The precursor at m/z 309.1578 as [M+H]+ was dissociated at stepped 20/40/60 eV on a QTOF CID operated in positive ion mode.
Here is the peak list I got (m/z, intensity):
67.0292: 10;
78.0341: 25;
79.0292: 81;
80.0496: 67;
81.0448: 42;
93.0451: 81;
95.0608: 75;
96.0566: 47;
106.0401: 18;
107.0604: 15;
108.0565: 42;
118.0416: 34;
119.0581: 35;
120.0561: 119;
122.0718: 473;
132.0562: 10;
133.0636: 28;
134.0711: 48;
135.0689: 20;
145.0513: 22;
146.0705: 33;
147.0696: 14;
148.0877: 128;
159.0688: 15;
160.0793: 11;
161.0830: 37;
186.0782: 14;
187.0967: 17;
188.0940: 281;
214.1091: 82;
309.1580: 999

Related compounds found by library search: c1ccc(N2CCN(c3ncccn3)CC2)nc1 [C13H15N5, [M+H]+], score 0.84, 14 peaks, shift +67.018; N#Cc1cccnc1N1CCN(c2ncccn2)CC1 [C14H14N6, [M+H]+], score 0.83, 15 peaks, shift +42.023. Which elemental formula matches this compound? C15H16N8. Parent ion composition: C15H17N8+. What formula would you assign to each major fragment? 214.1091 C11H12N5+, 188.0940 C9H10N5+, 148.0877 C8H10N3+, 134.0711 C7H8N3+, 122.0718 C6H8N3+, 120.0561 C6H6N3+, 93.0451 C5H5N2+, 79.0292 C4H3N2+. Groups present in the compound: piperazine; pyrazole; pyrimidine. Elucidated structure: C1CN(c2cncc(-n3cccn3)n2)CCN1c1ncccn1.
